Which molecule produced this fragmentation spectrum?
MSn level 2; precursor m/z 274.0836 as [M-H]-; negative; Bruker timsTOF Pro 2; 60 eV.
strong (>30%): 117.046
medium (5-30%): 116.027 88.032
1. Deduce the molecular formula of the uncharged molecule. C13H13N3O4
2. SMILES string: C1(C(=O)O)COCCN1C(=O)c1n[nH]c2ccccc12
3. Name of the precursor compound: 4-(1H-indazole-3-carbonyl)morpholine-3-carboxylic acid
